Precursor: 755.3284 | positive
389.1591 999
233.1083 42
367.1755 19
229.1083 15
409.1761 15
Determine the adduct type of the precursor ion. [2M+Na]+. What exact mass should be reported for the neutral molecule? 366.1692. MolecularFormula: C20H22N4O3. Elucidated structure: COc1ccc(C2CCCN2C(=O)Cn2nnc3ccccc32)c(OC)c1. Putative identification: 2-(1H-1,2,3-benzotriazol-1-yl)-1-[2-(2,4-dimethoxyphenyl)pyrrolidin-1-yl]ethan-1-one. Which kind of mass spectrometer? Bruker timsTOF Pro 2. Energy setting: 40 eV. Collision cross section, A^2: 267.9.
